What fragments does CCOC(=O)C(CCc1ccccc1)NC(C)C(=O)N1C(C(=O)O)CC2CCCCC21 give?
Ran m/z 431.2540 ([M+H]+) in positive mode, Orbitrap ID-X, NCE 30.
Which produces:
(234.1489,100) / (170.1176,14) / (130.0862,11) / (160.1121,6) / (134.0964,5) / (117.0697,3)
